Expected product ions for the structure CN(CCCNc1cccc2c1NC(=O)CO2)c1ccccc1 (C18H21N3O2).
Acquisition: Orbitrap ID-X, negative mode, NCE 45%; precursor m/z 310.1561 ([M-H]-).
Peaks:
Minor (up to 5%) | 175.0862 117.0449 175.0500
Moderate (5 to 30%) | 163.0501 133.0397 161.0345 135.0554 310.1544 161.0708
Major (over 30%) | 106.0654 162.0423
